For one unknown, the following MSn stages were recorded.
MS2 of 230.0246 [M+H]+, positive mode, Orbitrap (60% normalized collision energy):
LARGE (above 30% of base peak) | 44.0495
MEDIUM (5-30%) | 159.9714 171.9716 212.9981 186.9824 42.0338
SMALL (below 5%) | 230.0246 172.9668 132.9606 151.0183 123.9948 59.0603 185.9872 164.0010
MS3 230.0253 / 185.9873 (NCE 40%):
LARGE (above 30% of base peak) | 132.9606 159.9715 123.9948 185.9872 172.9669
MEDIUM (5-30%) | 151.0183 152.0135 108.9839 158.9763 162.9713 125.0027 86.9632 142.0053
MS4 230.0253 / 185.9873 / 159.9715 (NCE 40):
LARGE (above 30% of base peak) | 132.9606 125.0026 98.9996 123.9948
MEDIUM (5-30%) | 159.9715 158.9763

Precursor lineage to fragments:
C9H10Cl2N3+, minus CH4N2 gives C8H6Cl2N+, minus C2H2 gives C6H4Cl2N+
FORMULA	C9H9Cl2N3
CLASS	Benzene and substituted derivatives / Halobenzenes
SMILES	Clc1cccc(Cl)c1NC1=NCCN1
NAME	clonidine
